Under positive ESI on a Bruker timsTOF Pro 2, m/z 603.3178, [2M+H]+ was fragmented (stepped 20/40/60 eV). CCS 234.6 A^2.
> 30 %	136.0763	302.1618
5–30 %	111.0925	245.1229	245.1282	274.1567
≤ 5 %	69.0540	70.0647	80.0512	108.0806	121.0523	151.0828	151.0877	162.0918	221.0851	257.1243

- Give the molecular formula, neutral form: C15H19N5O2
- Give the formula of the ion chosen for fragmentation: C30H39N10O4+
- Substructure-indicative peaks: 70.0647 = pyrrolinium (proline/pyrrolidine immonium)
- Functional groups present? lactam; methoxy; primary amine; benzene ring
- Enter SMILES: COc1ccccc1N1CCC(n2cc(CCN)nn2)C1=O
